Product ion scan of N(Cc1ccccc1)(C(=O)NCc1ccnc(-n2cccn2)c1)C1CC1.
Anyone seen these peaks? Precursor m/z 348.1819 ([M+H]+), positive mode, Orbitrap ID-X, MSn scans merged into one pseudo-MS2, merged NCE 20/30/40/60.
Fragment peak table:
+++ above 30% of base peak | 65.0385 91.0541 201.0770 291.1241
++ 5-30% | 51.0229 63.0228 117.0572 130.0650 148.1119 151.0501 153.0657 153.0698 159.0789 213.0772
+ below 5% | 131.0728
